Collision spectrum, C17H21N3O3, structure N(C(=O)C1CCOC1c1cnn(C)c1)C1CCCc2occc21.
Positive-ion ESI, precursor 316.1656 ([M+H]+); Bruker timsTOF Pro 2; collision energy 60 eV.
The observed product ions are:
[77.039, 94]
[79.055, 9]
[83.061, 12]
[91.055, 88]
[93.058, 7]
[93.070, 30]
[94.067, 19]
[95.061, 25]
[103.055, 72]
[107.061, 7]
[108.081, 8]
[110.071, 11]
[119.049, 7]
[121.066, 100]
[122.084, 8]
[135.092, 10]
CCS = 182.8
